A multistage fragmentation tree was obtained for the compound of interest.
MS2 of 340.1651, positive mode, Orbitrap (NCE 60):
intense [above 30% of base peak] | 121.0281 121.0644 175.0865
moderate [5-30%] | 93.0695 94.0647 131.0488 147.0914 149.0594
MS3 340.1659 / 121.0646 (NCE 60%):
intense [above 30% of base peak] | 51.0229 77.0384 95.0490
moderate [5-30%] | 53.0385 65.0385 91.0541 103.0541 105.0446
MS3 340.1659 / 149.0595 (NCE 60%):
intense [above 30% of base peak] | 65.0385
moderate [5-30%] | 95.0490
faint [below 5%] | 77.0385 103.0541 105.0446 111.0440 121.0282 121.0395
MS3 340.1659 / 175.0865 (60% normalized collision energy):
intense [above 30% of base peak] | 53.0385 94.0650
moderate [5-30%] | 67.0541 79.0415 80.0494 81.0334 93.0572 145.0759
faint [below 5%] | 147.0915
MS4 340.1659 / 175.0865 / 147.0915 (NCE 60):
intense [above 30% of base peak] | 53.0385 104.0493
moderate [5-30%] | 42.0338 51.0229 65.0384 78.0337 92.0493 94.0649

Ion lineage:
C19H22N3O3+, minus C11H13N3O2 gives C8H9O+
C19H22N3O3+, minus C10H13N3O gives C9H9O2+
C19H22N3O3+, minus C9H11NO2 gives C10H11N2O+, minus CO gives C9H11N2+
1. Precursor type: [M+H]+
2. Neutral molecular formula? C19H21N3O3
3. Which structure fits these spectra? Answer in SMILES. CCOc1ccccc1C(=O)NCCc1nc(-c2ccco2)cn1C
